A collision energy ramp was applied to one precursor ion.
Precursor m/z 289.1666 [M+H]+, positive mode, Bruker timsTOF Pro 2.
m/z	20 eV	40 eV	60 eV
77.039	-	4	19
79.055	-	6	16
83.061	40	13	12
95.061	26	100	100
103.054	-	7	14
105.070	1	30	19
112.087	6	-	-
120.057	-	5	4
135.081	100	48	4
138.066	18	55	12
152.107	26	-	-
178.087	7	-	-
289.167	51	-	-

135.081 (C9H11O+) dominates at low energy and 95.061 (C5H7N2+) at high energy.
{"formula": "C15H20N4O2", "smiles": "Cn1nccc1CNC(=O)NCCc1ccccc1OC"}
